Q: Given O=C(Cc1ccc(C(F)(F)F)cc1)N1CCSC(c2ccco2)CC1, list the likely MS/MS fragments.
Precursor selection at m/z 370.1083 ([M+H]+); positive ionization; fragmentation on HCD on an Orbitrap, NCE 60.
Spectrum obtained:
159.042: I = 54 <C8H6F3+>
107.049: I = 70 <C7H7O+>
95.049: I = 18 <C6H7O+>
90.037: I = 28 <C3H8NS+>
79.054: I = 100 <C6H7+>
77.038: I = 3 <C6H5+>
61.010: I = 12 <C2H5S+>
53.038: I = 3 <C4H5+>
